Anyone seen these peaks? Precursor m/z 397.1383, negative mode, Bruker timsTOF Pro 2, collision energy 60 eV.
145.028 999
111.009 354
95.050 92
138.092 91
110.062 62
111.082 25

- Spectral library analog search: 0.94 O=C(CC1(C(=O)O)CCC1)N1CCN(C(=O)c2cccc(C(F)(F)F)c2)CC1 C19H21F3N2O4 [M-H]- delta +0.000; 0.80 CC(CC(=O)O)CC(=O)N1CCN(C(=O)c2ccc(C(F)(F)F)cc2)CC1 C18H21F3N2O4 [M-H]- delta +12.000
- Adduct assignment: [M-H]-
- Formulas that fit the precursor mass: C19H21F3N2O4 (+0.6 ppm), C14H19FN8O5 (-1.7 ppm), C16H22F4N2O5 (-2.3 ppm), C27H20F2O (-6.6 ppm); 145 CHNOPSFCl formulas within 10 ppm
- What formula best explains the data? C19H21F3N2O4
- Equivalents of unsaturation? 9
- Structure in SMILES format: c1(C(=O)N2CCN(C(=O)CC3(C(=O)O)CCC3)CC2)ccc(C(F)(F)F)cc1
